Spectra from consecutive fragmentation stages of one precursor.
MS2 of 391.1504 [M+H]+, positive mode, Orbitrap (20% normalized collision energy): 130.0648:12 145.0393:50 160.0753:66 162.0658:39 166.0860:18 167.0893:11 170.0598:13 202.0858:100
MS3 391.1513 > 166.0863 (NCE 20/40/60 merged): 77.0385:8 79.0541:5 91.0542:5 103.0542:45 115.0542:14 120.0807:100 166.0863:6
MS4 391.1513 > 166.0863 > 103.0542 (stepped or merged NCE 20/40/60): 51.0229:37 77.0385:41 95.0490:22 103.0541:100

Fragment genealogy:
C20H19N6O3+ -(C11H7N5O)-> C9H12NO2+
Q: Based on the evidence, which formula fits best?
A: C20H18N6O3
Q: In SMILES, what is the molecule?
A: COC(=O)C(Cc1c[nH]c2ccccc12)NC(=O)c1ccccc1-n1cnnn1
